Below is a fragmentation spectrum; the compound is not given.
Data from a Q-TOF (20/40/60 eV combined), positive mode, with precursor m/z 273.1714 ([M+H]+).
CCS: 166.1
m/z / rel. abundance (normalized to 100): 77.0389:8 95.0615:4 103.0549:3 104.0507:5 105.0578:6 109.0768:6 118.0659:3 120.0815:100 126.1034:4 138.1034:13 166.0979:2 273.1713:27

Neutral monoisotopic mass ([M+H]+): 273.1714 - 1.0073 = 272.1641 Da
Candidates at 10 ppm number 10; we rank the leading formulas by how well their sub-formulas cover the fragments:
C15H20N4O +1.5 ppm, 97%
C8H17FN10 +7.2 ppm, 95%
C12H21FN4O2 -2.7 ppm, 93%
C13H25N2O2P -4.6 ppm, 83%
C7H22ClFN8 +0.5 ppm, 64%
On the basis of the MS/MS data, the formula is C15H20N4O (+1.5 ppm; 8 rings and double bonds).
Assign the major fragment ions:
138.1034 C7H12N3+, loss of C8H9NO
126.1034 C6H12N3+, loss of C9H9NO
120.0815 C8H10N+, loss of C7H11N3O
118.0659 C8H8N+, loss of C7H13N3O
109.0768 C6H9N2+, loss of C9H12N2O
105.0578 C7H7N+, loss of C8H14N3O
104.0507 C7H6N+, loss of C8H15N3O
95.0615 C5H7N2+, loss of C10H14N2O
77.0389 C6H5+, loss of C9H16N4O; phenyl
Each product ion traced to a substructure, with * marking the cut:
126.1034 *Nc1c(C)nn(C)c1C
120.0815 *CN(C)c1ccccc1
118.0659 *CN(C)c1ccccc1
109.0768 *c1c(C)nn(C)c1C
Assigned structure Cc1nn(C)c(C)c1NC(=O)CN(C)c1ccccc1; molecular formula C15H20N4O.
